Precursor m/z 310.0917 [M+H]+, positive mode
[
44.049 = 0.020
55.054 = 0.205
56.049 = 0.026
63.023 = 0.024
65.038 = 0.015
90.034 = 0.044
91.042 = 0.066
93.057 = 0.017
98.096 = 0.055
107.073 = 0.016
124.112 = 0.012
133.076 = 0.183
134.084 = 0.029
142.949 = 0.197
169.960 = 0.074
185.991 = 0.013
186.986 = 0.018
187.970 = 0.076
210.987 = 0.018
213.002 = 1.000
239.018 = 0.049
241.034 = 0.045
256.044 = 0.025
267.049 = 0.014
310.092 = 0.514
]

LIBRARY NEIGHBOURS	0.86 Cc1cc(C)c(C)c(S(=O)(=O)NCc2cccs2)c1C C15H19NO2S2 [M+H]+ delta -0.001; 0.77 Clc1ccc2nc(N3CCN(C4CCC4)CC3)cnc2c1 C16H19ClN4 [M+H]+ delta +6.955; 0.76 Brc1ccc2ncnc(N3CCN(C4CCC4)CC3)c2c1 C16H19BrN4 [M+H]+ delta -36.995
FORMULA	C14H20BrN3
PRECURSOR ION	C14H21BrN3+
FRAGMENTS	241.034 C10H14BrN2+, 239.018 C10H12BrN2+, 213.002 C8H10BrN2+, 169.960 C6H5BrN+, 133.076 C8H9N2+, 98.096 C6H12N+, 91.042 C6H5N+, 55.054 C4H7+
SMILES	Cc1nc(N2CCN(CC3CC3)CC2)ccc1Br
INSTRUMENT	Orbitrap ID-X, MSn scans merged into one pseudo-MS2
COLLISION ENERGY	NCE 20/30/40/60 merged
